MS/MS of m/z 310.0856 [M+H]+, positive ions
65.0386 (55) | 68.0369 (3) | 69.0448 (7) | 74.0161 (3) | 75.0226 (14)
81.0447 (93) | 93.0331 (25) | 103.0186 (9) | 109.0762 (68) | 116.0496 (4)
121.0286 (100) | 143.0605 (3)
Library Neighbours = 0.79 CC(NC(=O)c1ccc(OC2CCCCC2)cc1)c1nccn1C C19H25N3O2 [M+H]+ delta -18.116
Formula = C13H15N3O4S
Name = 3-{[3-(1H-pyrazol-1-yl)propyl]sulfamoyl}benzoic acid
Smiles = O=C(O)c1cccc(S(=O)(=O)NCCCn2cccn2)c1
Instrument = Bruker timsTOF Pro 2
Collision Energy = 60 eV
Ccs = 166.9
